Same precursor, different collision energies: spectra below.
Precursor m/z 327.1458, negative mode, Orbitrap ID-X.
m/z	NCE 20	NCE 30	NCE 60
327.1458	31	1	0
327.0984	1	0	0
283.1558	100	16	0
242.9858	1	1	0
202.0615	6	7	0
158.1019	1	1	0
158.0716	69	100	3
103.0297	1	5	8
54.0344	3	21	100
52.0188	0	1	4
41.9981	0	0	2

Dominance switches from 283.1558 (C16H19N4O-) to 54.0344 (C3H4N-) across the collision energy range.
Adduct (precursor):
[M-H]-
Formula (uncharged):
C17H20N4O3
Identify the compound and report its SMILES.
Cn1nc(-c2ccncc2)cc1C(=O)N1CCCCC1CC(=O)O
